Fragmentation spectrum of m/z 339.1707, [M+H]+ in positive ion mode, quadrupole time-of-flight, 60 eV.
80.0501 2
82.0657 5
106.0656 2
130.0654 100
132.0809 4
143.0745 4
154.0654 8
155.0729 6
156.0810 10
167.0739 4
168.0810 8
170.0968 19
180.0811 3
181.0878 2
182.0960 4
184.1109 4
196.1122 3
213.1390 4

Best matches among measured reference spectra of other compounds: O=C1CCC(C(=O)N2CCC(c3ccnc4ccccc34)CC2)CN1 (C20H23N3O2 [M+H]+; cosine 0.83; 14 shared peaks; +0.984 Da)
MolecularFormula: C20H22N2O3
Interpreted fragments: 170.0968 C12H12N+; 168.0810 C12H10N+; 167.0739 C12H9N+; 156.0810 C11H10N+; 155.0729 C11H9N+; 154.0654 C11H8N+; 130.0654 C9H8N+; 82.0657 C5H8N+
Functional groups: carboxylic acid; amide; benzene ring; pyridine; piperidine
Which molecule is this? 1-[4-(quinolin-4-yl)piperidine-1-carbonyl]cyclobutane-1-carboxylic acid
Compound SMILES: O=C(O)C1(C(=O)N2CCC(c3ccnc4ccccc34)CC2)CCC1
